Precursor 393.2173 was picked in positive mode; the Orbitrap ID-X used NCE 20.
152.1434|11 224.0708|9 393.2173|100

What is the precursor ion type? [M+H]+. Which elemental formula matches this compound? C24H28N2O3. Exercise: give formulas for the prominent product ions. 224.0708 C14H10NO2+, 152.1434 C10H18N+. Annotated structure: O=C(Nc1ccc(C(=O)OCC2CCCN3CCCCC23)cc1)c1ccccc1.
